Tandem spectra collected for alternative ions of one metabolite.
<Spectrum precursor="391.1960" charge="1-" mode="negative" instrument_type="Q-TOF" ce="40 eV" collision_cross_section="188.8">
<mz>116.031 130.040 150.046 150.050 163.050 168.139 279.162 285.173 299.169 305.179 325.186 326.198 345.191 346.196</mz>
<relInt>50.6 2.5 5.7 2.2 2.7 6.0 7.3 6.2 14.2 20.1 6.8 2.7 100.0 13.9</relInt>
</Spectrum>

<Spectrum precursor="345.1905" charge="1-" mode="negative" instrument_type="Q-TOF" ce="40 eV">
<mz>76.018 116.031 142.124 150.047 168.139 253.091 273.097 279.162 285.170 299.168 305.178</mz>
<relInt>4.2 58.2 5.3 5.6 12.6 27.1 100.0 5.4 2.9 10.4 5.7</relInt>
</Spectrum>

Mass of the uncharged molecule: 346.1978 from 391.1960 as [M+HCOO]-; 346.1978 from 345.1905 as [M-H]-.
1. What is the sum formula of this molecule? C16H25F3N4O
2. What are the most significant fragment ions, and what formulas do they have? from the [M-H]- precursor, 305.178 C16H22FN4O-, 299.168 C14H21F2N4O-, 273.097 C11H12F3N4O-, 253.091 C11H11F2N4O-, 150.047 C7H5FN3-
3. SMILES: CCCC(CCC)C(=O)NCc1nnc2n1CCC(C(F)(F)F)C2
4. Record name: 2-propyl-N-{[7-(trifluoromethyl)-5H,6H,7H,8H-[1,2,4]triazolo[4,3-a]pyridin-3-yl]methyl}pentanamide
